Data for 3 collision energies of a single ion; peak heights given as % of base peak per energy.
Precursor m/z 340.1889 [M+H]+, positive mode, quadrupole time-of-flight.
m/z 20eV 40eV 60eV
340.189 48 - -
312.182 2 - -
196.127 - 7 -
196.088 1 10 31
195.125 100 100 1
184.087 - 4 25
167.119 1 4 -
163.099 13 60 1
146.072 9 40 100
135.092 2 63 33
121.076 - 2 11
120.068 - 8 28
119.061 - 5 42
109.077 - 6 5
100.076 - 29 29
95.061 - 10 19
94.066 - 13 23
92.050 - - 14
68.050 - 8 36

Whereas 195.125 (C9H15N4O+) is the most intense fragment under gentle conditions, 146.072 (C8H8N3+) prevails under harsh ones.
{"fragments": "196.088 C12H10N3+, 195.125 C9H15N4O+, 184.087 C11H10N3+, 163.099 C8H11N4+, 146.072 C8H8N3+, 135.092 C8H11N2+, 121.076 C7H9N2+, 120.068 C7H8N2+", "formula": "C17H21N7O", "smiles": "COC1CC(c2nc(-c3cccnc3)c[nH]2)N(Cc2cn(C)nn2)C1", "name": "3-{2-[(2S,4R)-4-methoxy-1-[(1-methyl-1H-1,2,3-triazol-4-yl)methyl]pyrrolidin-2-yl]-1H-imidazol-4-yl}pyridine"}
